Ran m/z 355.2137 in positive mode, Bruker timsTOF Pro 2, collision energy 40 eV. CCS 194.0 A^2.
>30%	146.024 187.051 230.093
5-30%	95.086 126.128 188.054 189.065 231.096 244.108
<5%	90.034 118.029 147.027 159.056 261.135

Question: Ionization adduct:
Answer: [M+H]+
Question: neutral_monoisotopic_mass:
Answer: 354.2056
Question: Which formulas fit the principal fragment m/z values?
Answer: 230.093 C12H12N3O2+, 187.051 C10H7N2O2+, 95.086 C7H11+
Question: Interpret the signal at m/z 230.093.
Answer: C12H12N3O2+
Question: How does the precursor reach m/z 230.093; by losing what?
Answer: C8H15N
Question: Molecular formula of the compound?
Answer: C20H26N4O2
Question: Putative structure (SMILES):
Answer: Cc1nnc(-c2ccc(C(=O)N3CCN(C)CC34CCCCC4)cc2)o1
